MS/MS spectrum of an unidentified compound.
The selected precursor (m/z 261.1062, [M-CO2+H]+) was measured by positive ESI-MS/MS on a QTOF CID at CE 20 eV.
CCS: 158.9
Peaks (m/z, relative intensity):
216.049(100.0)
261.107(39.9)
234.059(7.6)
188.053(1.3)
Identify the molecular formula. C15H16N2O3S
Structural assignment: CCc1ccc(-c2nc(C(=O)NCC(=O)OC)cs2)cc1
